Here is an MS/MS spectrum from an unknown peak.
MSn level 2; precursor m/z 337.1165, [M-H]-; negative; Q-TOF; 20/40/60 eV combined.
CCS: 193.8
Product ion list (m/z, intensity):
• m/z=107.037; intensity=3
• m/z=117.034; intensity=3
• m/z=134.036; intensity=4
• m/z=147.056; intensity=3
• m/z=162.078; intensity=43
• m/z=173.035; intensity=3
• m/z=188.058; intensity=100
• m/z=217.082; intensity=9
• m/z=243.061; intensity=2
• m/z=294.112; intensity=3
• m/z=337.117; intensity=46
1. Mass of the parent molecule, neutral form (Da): 338.1240
2. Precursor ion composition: C15H13N8O2-
3. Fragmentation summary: 188.058 C8H6N5O-; 162.078 C7H8N5-; 134.036 C6H4N3O-
4. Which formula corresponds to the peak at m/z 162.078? C7H8N5-
5. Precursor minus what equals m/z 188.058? C7H7N3O
6. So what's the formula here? C15H14N8O2
7. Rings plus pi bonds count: 13
8. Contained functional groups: amide, pyridine, imidazole, pyrazole
9. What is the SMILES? Cn1ccnc1-c1cc(NC(=O)Cn2nc3ccccn3c2=O)[nH]n1
